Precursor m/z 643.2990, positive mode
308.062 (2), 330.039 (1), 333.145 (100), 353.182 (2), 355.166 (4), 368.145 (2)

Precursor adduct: [2M+Na]+
Monoisotopic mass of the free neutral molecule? 310.1542
Molecular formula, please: C16H18N6O
Key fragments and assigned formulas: 333.145 C16H18N6NaO+
MS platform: Bruker timsTOF Pro 2
CE: 20/40/60 eV combined
CCS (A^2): 238.9
